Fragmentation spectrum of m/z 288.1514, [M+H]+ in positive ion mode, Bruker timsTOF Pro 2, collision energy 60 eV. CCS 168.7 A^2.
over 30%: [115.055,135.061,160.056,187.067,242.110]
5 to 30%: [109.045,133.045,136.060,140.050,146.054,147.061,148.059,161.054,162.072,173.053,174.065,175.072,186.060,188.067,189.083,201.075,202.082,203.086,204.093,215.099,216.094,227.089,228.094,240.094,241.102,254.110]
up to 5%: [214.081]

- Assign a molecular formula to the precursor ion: C16H19FN3O+
- Major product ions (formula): 242.110 C14H13FN3+, 228.094 C13H11FN3+, 216.094 C12H11FN3+, 187.067 C11H8FN2+, 173.053 C10H6FN2+
- What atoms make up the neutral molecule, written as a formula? C16H18FN3O
- IHD? 9
- Top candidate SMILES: Cc1cccc(-c2cnc(N3CCCC(O)C3)nc2)c1F
